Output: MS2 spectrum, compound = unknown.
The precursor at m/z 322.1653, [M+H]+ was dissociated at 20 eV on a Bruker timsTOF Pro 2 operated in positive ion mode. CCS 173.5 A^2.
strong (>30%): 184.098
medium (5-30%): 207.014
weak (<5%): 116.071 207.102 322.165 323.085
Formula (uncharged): C17H23NO5. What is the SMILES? CCOc1ccccc1OCCCC(=O)N1CCCC1C(=O)O.
